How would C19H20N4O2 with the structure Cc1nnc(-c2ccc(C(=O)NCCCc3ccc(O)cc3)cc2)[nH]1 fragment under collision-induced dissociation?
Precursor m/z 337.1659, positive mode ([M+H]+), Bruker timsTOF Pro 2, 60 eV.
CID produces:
strong (>30%): 77.038 107.049 158.072 159.080 173.095
medium (5-30%): 90.034 117.045 118.053 131.061 132.069 186.067 186.104
CCS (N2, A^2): 177.8
